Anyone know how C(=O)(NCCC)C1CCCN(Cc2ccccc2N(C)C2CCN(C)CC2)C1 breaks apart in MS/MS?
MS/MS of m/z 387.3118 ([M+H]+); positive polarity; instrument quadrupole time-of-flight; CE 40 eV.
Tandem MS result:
{70.0659, 14} [C4H8N+]; {96.0815, 6} [C6H10N+]; {98.0971, 15} [C6H12N+]; {132.0816, 5} [C9H10N+]; {144.0815, 3} [C10H10N+]; {145.0889, 4} [C10H11N+]; {159.1046, 3} [C11H13N+]; {160.1129, 32} [C11H14N+]; {174.1289, 100} [C12H16N+]; {217.1713, 12} [C14H21N2+]
CCS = 194.6
